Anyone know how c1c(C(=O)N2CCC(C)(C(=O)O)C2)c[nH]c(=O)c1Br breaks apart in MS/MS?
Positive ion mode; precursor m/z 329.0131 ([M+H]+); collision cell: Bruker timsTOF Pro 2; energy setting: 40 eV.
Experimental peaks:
strong (>30%): 84.081 199.935 201.950
medium (5-30%): 112.076 116.933 128.071 130.087 171.939
